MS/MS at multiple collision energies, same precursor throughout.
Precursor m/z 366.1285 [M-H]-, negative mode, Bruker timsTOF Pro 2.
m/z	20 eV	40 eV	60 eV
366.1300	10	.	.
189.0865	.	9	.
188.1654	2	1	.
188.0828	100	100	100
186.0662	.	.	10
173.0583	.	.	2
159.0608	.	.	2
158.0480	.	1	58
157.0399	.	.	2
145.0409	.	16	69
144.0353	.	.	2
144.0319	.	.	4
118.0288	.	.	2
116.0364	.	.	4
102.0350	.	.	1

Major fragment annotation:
188.0828 C10H10N3O-; 158.0480 C9H6N2O-; 145.0409 C8H5N2O-
Deduce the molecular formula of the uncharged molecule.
C20H21N3O2S
Suggested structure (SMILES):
c1ccccc1CCSCC(=O)N(C)Cc1nc2ccccc2c(=O)[nH]1
